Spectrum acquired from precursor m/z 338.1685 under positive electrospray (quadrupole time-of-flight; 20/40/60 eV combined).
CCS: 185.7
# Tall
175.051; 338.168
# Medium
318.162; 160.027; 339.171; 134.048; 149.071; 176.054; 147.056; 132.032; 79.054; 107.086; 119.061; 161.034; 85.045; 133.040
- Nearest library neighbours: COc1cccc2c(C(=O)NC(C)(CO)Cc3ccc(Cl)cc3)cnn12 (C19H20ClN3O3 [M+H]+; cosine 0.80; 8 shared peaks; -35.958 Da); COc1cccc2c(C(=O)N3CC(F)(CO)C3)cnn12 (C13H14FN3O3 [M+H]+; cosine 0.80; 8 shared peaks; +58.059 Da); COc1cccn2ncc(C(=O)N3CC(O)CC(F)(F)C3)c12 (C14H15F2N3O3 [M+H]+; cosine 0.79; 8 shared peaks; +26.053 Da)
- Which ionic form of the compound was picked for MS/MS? [M+H]+
- Computed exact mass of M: 337.1602
- From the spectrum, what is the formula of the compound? C17H21F2N3O2
- Major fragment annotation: 318.162 C17H21FN3O2+, 175.051 C9H7N2O2+, 160.027 C8H4N2O2+, 149.071 C8H9N2O+, 134.048 C7H6N2O+
- Inferred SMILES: COc1cccc2c(C(=O)NCCC3CCC(F)(F)CC3)cnn12
